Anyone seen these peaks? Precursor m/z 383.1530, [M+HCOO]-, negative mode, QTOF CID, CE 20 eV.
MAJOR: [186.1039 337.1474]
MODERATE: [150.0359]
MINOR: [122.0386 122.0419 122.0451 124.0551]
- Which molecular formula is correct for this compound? C19H19FN4O
- Losses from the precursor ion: CH2O2 (formic acid from the adduct) to 337.1474
- Deduced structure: Cc1nn(-c2ccccc2)c(C)c1NC(=O)NCc1ccc(F)cc1
